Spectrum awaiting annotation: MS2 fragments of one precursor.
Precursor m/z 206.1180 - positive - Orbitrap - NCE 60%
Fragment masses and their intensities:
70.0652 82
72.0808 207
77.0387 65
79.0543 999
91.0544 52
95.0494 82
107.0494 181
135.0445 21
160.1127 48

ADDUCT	[M+H]+
FORMULA	C12H15NO2
SMILES	O=C(O)C(c1ccccc1)N1CCCC1
